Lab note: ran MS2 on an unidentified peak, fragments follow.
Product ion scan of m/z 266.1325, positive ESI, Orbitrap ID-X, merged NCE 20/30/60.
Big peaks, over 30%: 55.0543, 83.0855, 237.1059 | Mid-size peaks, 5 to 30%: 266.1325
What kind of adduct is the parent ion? [M+H]+. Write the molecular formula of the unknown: C13H19N3OS. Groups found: amide, secondary amine, thiazole. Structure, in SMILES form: CC1(C(=O)Nc2nc3c(s2)CNCC3)CCCC1.
